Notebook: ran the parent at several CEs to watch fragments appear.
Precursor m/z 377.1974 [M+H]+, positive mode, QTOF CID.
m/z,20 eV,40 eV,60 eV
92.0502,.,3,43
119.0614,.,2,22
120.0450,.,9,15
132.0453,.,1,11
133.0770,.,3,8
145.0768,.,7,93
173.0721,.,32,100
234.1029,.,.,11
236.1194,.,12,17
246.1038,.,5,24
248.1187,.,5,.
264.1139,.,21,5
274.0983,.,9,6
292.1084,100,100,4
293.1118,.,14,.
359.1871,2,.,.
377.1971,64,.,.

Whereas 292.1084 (C17H14N3O2+) is the most intense fragment under gentle conditions, 173.0721 (C10H9N2O+) prevails under harsh ones.
Q: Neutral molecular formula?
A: C22H24N4O2
Q: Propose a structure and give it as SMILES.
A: Cc1cccn2c(=O)cc(CNc3ccccc3C(=O)N3CCCCC3)nc12
